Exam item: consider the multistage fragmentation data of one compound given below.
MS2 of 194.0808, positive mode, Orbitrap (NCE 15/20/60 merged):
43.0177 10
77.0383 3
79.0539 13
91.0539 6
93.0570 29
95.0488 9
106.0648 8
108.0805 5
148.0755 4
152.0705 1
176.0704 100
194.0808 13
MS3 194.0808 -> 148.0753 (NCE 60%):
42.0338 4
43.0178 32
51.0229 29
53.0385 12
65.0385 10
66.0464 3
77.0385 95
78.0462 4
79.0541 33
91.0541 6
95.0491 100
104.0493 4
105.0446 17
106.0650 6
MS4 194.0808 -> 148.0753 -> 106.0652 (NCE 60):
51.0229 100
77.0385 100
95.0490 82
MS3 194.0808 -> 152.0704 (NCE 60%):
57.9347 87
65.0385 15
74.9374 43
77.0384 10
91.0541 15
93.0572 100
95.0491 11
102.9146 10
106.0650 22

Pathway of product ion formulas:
C10H12NO3+ -(CH2O2)-> C9H10NO+ -(C2H2O)-> C7H8N+
C10H12NO3+ -(C2H2O)-> C8H10NO2+
Precursor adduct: [M+H]+
Anyone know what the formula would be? C10H11NO3
Library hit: 3-acetamido-4-methylbenzoic acid
Which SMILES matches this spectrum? CC(=O)Nc1cc(C(=O)O)ccc1C
